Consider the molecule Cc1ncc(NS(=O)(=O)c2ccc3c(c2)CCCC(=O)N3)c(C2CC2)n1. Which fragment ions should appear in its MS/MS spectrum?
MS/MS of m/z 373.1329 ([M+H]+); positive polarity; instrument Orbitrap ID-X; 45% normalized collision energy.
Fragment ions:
107.0602|26 [C6H7N2+]
134.0710|707 [C7H8N3+]
148.0867|999 [C8H10N3+]
149.0945|527 [C8H11N3+]
